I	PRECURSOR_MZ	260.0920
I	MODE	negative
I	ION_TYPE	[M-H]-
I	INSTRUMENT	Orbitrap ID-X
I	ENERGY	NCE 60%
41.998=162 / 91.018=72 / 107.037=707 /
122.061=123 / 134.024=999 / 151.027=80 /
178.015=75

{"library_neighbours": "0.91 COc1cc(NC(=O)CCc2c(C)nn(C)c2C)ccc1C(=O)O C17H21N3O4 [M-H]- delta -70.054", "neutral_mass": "261.1001", "candidate_formulas": "C9H16ClN5O2 (+0.1 ppm), C8H16N5O3P (+0.8 ppm), C14H15NO4 (-3.2 ppm), C5H14F3N7S (+3.6 ppm), C6H17ClFN5O3 (-4.3 ppm); 9 CHNOPSFCl formulas within 5 ppm", "formula": "C14H15NO4", "precursor_ion": "C14H14NO4-", "smiles": "C1=CCC(C(=O)Nc2ccc(C(=O)O)c(OC)c2)C1", "name": "4-(cyclopent-3-ene-1-amido)-2-methoxybenzoic acid"}
